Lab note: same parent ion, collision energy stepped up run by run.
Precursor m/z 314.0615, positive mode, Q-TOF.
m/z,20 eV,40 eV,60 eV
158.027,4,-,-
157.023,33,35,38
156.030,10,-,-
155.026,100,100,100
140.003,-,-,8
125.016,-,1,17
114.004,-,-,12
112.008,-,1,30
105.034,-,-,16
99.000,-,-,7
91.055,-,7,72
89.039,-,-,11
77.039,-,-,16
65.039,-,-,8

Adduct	[M+H]+
Formula	C14H16ClNO3S
Smiles	O(C)c1ccc(CS(=O)Cc2nc(C)c(C)o2)c(Cl)c1
